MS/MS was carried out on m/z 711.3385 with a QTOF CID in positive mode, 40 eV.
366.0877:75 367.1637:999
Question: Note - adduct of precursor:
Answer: [2M+Na]+
Question: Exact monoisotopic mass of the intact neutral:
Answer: 344.1736
Question: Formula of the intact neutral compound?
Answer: C19H24N2O4
Question: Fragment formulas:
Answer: 367.1637 C19H24N2NaO4+
